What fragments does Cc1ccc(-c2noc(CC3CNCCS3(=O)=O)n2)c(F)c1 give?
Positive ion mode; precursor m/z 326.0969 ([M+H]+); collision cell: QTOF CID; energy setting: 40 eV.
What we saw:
| ProductMz | rel. int. | annotation |
| :--- | :--- | :--- |
| 82.066 | 11 | C5H8N+ |
| 96.045 | 100 |  |
| 136.057 | 8 |  |
| 150.060 | 18 | C5H12NO2S+ |
| 151.068 | 60 | C8H8FN2+ |
| 189.084 | 9 | C11H10FN2+ |
| 205.078 | 5 | C11H10FN2O+ |
| 206.086 | 5 |  |
